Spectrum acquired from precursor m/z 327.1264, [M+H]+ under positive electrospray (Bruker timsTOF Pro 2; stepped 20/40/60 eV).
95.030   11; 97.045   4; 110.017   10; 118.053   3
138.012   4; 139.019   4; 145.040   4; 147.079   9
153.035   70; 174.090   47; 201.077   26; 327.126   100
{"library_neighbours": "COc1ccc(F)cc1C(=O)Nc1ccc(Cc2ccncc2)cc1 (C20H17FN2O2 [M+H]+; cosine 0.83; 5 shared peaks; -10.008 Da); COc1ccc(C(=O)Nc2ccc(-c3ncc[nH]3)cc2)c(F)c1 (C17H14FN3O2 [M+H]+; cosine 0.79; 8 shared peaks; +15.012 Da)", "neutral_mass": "326.1179", "formula": "C17H15FN4O2", "fragments": "201.077 C10H9N4O+; 153.035 C8H6FO2+; 95.030 C6H4F+", "smiles": "n1cn(C)nc1-c1ccc(NC(=O)c2cc(F)ccc2OC)cc1"}
